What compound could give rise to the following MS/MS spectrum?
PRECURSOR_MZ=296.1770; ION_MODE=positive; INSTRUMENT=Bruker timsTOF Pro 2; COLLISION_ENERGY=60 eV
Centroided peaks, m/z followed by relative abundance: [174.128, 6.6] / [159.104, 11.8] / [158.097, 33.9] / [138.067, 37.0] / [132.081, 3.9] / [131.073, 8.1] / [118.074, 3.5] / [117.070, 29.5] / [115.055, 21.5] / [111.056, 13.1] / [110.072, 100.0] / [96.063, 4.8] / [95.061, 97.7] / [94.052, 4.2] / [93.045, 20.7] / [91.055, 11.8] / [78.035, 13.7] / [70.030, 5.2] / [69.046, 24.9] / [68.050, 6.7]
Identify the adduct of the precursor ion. [M+H]+
Give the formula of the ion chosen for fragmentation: C18H22N3O+
Suggest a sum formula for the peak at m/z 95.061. C5H7N2+
Based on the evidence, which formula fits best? C18H21N3O
Assigned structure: Cc1nccc(C(=O)NC2CCc3ccc(C(C)C)cc32)n1
Give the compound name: 2-methyl-N-[6-(propan-2-yl)-2,3-dihydro-1H-inden-1-yl]pyrimidine-4-carboxamide
